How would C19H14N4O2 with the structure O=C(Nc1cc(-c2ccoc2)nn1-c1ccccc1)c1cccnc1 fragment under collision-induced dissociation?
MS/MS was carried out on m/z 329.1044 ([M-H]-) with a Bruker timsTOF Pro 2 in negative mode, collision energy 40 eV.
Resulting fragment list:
78.035/32;174.031/5;222.067/17;250.063/61;310.086/8;329.105/100
